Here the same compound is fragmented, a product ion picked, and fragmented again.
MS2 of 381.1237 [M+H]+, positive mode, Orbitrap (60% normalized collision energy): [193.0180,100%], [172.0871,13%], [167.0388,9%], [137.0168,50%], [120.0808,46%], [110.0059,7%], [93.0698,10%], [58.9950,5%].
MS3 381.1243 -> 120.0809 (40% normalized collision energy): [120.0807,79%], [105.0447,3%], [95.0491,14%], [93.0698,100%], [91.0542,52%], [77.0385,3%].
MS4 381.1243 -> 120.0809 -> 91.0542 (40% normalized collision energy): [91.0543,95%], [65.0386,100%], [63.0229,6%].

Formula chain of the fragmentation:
C17H17N8OS+ -(C9H7N7OS)-> C8H10N+ -(CH3N)-> C7H7+
Question: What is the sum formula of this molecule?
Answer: C17H16N8OS
Question: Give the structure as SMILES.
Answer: O=C(NCc1ccccc1Cn1cncn1)Nc1cn[nH]c1-c1nccs1
